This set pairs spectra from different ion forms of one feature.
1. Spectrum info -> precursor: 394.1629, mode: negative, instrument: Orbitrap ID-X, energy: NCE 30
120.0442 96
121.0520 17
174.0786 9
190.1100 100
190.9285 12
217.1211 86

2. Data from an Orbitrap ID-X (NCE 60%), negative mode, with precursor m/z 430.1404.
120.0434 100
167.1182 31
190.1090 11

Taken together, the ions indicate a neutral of 395.1702 from 394.1629 as [M-H]-, 395.1710 from 430.1404 as [M+Cl]-.
formula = C19H21N7O3
fragments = from the [M-H]- precursor, 217.1211 C10H13N6-; 190.1100 C9H12N5-; 174.0786 C8H8N5-; 121.0520 C5H5N4-; 120.0442 C5H4N4-
name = N-(2,3-DIHYDRO-1,4-BENZODIOXIN-6-YL)-4-{3-METHYL-[1,2,4]TRIAZOLO[4,3-B]PYRIDAZIN-7-YL}PIPERAZINE-1-CARBOXAMIDE
smiles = c1c(NC(=O)N2CCN(c3cnn4c(C)nnc4c3)CC2)ccc2c1OCCO2
